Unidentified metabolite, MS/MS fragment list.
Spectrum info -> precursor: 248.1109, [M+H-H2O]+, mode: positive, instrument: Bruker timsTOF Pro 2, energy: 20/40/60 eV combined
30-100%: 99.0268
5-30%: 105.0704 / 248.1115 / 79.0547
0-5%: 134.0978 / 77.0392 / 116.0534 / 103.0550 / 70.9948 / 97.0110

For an [M+H-H2O]+ ion, the uncharged species has mass 248.1109 + 17.0033 = 265.1142 Da.
Of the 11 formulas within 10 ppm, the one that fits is C14H19NO2S (+2.0 ppm, RDBE 6).
Candidate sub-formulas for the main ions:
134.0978 C9H12N+, loss of C5H6OS
116.0534 C5H10NS+, loss of C9H8O
105.0704 C8H9+, loss of C6H9NOS
99.0268 C5H7S+, loss of C9H11NO
79.0547 C6H7+, loss of C8H11NOS
77.0392 C6H5+, loss of C8H13NOS; phenyl
Correct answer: Cc1ccc(CC(=O)NCC2(O)CCSC2)cc1 with formula C14H19NO2S
